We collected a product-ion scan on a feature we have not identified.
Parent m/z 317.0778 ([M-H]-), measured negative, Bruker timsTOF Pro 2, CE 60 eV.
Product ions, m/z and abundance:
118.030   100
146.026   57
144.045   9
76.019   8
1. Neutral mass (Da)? 318.0852
2. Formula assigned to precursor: C15H13N2O6-
3. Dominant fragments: 146.026 C8H4NO2-, 144.045 C9H6NO-
4. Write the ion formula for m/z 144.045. C9H6NO-
5. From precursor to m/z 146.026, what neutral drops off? C7H9NO4
6. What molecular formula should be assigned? C15H14N2O6
7. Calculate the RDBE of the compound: 10
8. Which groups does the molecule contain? carboxylic acid, amide, benzene ring
9. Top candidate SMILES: CC(NC(=O)c1ncoc1-c1ccc2c(c1)OCCO2)C(=O)O
